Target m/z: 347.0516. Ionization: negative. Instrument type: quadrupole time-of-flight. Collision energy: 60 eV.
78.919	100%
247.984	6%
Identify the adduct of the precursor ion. [M-H]-
Which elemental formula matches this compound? C15H17BrN4O
Assign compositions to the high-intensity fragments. 247.984 C10H7BrN3-, 78.919 Br-
Best-matching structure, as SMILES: CC(C)C(Nc1ccnc(-c2ccc(Br)cc2)n1)C(N)=O
